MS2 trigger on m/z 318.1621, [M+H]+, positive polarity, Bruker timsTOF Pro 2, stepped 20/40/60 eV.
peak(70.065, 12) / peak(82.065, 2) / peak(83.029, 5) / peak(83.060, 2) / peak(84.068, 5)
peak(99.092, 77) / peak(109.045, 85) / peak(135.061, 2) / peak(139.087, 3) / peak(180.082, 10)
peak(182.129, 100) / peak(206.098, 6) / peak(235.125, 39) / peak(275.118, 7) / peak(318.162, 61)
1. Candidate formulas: C17H20FN3O2 (+2.7 ppm), C9H24FN5O4S (+4.8 ppm), C8H24ClN7O4 (-9.5 ppm); 31 CHNOPSFCl formulas within 10 ppm
2. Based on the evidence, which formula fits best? C17H20FN3O2
3. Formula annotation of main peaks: 235.125 C13H16FN2O+; 180.082 C10H11FNO+; 109.045 C7H6F+; 99.092 C5H11N2+; 70.065 C4H8N+
4. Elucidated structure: Cc1cc(CN2CCN(C(=O)Cc3ccc(F)cc3)CC2)no1
